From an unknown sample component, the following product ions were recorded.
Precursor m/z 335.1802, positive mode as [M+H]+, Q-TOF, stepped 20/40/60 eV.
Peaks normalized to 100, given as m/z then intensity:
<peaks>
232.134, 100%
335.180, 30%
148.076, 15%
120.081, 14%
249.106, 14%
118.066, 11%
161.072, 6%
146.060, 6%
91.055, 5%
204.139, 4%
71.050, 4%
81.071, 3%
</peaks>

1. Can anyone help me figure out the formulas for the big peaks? 249.106 C13H17N2OS+; 232.134 C14H18NO2+; 148.076 C9H10NO+; 120.081 C8H10N+; 118.066 C8H8N+
2. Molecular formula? C18H26N2O2S
3. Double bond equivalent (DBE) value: 7
4. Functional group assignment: amide, aniline nitrogen, thioether, benzene ring
5. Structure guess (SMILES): O1CCCC1CCNc1cccc(C(=O)N2CCSCC2)c1C
